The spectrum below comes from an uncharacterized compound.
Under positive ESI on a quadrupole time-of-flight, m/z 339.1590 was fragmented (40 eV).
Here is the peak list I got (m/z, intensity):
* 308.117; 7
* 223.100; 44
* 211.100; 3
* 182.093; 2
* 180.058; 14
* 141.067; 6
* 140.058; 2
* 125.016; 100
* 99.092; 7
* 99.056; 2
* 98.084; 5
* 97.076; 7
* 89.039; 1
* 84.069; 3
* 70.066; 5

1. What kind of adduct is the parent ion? [M+H]+
2. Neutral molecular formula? C16H23ClN4O2
3. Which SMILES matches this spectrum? CNC(=O)NC(=O)CCN1CCN(Cc2ccccc2Cl)CC1
